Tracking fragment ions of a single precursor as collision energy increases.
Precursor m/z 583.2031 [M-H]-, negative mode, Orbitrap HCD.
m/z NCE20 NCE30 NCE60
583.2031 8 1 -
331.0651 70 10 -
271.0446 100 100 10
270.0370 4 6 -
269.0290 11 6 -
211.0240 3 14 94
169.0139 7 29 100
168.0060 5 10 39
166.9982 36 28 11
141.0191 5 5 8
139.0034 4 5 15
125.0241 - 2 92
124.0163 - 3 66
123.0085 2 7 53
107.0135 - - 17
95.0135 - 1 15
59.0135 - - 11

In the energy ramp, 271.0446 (C11H11O8-) starts as the base peak and 169.0139 (C7H5O5-) ends as it.
For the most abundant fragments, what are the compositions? 331.0651 C13H15O10-, 271.0446 C11H11O8-, 269.0290 C11H9O8-, 211.0240 C9H7O6-, 169.0139 C7H5O5-, 168.0060 C7H4O5-, 166.9982 C7H3O5-, 139.0034 C6H3O4-. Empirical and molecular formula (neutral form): C27H36O14. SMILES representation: CC(C)(O)C=C1C(=O)C(C)(C)C(=O)C(C)(C)C1(O)OC1OC(COC(=O)c2cc(O)c(O)c(O)c2)C(O)C(O)C1O.
